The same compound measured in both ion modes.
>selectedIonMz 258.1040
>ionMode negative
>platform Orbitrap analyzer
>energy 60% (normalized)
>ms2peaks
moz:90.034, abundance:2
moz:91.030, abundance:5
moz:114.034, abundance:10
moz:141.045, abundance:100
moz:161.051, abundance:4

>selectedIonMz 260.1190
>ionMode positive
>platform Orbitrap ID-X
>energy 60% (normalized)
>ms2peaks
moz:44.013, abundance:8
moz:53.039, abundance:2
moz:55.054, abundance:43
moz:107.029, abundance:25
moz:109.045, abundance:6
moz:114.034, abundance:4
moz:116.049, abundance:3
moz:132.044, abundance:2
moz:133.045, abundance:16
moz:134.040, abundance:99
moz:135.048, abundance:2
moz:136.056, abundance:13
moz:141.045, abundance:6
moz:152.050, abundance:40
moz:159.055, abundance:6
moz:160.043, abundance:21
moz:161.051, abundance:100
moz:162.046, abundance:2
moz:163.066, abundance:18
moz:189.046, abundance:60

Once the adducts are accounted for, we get 259.1113 from 258.1040 as [M-H]-, 259.1117 from 260.1190 as [M+H]+.
Formula: C14H14FN3O
Fragments: from the [M+H]+ precursor, 189.046 C10H6FN2O+; 161.051 C9H6FN2+; 152.050 C8H7FNO+; 134.040 C8H5FN+; 55.054 C4H7+
Smiles: O=C(NCC1CC1)c1cc(-c2ccn[nH]2)ccc1F
